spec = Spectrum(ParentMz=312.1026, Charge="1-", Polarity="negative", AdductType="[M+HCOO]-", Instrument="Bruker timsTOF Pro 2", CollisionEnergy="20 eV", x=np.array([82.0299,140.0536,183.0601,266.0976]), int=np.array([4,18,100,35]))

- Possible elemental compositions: C10H11F2N7 (0.0 ppm), C12H17N3O2S (+0.9 ppm), C20H13N (-1.5 ppm), C9H19Cl2N5 (+9.9 ppm); 20 CHNOPSFCl formulas within 10 ppm
- What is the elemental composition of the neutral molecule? C12H17N3O2S
- Determine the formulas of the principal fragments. 266.0976 C12H16N3O2S-; 183.0601 C8H11N2OS-; 140.0536 C7H10NS-; 82.0299 C4H4NO-
- Which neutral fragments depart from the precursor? CH2O2 (formic acid from the adduct) to 266.0976
- How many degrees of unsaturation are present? 6
- What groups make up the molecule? lactam, urea, thiophene
- Predicted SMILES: CCc1ccc(CNC(=O)NC2CNC(=O)C2)s1
